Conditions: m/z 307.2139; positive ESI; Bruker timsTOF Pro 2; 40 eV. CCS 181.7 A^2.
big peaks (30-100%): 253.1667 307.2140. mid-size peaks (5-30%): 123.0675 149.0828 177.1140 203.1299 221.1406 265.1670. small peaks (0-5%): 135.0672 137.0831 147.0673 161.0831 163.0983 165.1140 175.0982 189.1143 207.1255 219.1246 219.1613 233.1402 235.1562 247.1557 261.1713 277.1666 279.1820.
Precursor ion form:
[M+H]+
Formula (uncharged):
C16H26N4O2
Putative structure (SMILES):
COCC1CN(c2cc(NCC3CC3)ncn2)CC(C)(C)O1
